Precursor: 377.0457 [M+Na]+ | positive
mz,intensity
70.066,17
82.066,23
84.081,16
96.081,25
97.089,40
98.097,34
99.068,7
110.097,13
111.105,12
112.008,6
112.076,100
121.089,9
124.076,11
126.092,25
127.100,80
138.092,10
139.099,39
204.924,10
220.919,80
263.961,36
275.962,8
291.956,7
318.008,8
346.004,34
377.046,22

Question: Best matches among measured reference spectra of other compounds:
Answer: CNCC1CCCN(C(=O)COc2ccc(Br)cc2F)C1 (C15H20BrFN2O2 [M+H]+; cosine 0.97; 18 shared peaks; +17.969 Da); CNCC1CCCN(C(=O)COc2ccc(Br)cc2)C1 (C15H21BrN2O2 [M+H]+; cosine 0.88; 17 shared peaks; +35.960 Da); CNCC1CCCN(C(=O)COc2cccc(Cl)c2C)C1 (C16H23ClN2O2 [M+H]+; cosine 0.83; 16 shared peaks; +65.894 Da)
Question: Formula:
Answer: C15H19BrN2O3
Question: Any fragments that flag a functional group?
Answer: 70.066 = pyrrolinium (proline/pyrrolidine immonium)
Question: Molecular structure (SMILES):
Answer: COCC1(C(N)=O)CCCN1C(=O)c1cccc(C)c1Br
Question: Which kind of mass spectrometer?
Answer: Bruker timsTOF Pro 2
Question: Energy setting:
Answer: 40 eV
Question: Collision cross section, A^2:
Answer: 176.5
